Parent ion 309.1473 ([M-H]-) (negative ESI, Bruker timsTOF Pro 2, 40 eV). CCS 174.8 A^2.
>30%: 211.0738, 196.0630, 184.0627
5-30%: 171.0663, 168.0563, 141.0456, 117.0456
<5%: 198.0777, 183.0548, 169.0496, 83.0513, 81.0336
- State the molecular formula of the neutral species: C16H18N6O
- Candidate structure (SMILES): OCC(CNc1ccc2nnc(-c3ccncc3)n2n1)C1CC1
